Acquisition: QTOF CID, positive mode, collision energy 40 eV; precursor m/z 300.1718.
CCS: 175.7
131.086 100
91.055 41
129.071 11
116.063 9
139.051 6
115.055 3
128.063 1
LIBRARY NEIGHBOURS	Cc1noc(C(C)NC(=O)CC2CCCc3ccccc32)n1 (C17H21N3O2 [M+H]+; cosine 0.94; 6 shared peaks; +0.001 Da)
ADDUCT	[M+H]+
NEUTRAL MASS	299.1634
FORMULA	C17H21N3O2
FRAGMENTS	131.086 C10H11+, 129.071 C10H9+, 91.055 C7H7+
SMILES	Cc1noc(CCC(=O)N(C)C2CCc3ccccc3C2)n1
NAME	N-methyl-3-(3-methyl-1,2,4-oxadiazol-5-yl)-N-(1,2,3,4-tetrahydronaphthalen-2-yl)propanamide
